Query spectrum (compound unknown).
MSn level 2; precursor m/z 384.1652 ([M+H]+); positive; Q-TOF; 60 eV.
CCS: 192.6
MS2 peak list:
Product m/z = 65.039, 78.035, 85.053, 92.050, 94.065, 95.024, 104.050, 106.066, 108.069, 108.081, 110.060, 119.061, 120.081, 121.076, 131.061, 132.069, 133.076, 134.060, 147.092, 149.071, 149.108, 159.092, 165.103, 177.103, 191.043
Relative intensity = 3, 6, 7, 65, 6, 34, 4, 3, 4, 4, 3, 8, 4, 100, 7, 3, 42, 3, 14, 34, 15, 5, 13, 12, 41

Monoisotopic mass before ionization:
383.1569
Which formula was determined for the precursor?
C17H21F3N5O2+
Which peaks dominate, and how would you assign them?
133.076 C8H9N2+; 121.076 C7H9N2+; 92.050 C6H6N+
What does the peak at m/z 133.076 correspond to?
C8H9N2+
Neutral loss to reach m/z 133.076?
C9H12F3N3O2
State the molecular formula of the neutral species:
C17H20F3N5O2
Anyone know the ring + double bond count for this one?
9
Structural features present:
amide, aniline nitrogen, pyridine, morpholine, pyrazole, trifluoromethyl
Any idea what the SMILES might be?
O=C(NCc1cccnc1N1CCOCC1)c1cnn(CCC(F)(F)F)c1
